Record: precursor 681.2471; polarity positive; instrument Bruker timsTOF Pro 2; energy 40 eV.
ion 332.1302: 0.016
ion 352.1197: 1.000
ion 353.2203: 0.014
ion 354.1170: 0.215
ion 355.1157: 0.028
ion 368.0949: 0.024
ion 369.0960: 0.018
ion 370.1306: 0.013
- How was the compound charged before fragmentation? [2M+Na]+
- what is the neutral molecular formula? C18H20ClN3O
- Molecular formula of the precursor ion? C36H40Cl2N6NaO2+
